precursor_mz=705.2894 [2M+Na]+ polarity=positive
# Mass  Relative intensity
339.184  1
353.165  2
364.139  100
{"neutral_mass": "341.1488", "formula": "C17H19N5O3", "fragments": "364.139 C17H19N5NaO3+", "instrument": "Bruker timsTOF Pro 2", "collision_energy": "20 eV", "ccs": "264.1"}
